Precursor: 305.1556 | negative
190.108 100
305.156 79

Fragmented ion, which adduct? [M-H]-
Molecule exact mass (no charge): 306.1627
Candidate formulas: C16H25F3S (-0.1 ppm), C8H21F3N6O3 (+0.5 ppm), C14H22N6S (+0.7 ppm), C14H19FN6O (+8.0 ppm); 21 CHNOPSFCl formulas within 10 ppm
Molecular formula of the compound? C14H22N6S
Report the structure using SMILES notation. CC(Nc1nc(C(C)(C)C)ns1)c1nnc2n1CCCC2
MS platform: Bruker timsTOF Pro 2
Which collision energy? 20 eV
Collision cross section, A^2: 197.5
